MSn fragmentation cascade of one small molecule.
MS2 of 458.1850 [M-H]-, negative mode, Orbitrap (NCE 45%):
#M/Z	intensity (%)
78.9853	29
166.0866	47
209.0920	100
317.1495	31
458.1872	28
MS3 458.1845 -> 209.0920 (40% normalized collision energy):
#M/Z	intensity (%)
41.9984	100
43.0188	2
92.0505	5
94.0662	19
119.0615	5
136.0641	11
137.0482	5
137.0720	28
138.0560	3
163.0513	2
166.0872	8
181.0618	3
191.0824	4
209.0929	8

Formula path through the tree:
C24H29ClN3O4- -(C14H16ClNO)-> C10H13N2O3-
formula: C24H30ClN3O4
smiles: CCOC(=O)c1c(C)[nH]c(C(=O)N2CCC(CC(=O)NCc3ccccc3Cl)CC2)c1C
